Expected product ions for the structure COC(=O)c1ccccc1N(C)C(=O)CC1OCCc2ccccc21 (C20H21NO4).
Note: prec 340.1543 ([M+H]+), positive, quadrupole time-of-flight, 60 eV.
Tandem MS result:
High: 79.055 [C6H7+] 105.070 [C8H9+] 133.065 [C9H9O+]
Mid: 77.039 [C6H5+] 91.055 [C7H7+] 103.055 [C8H7+] 115.055 [C9H7+] 116.052 [C8H6N+] 128.062 [C10H8+] 134.063
Low: 129.070 [C10H9+]
CCS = 174.7
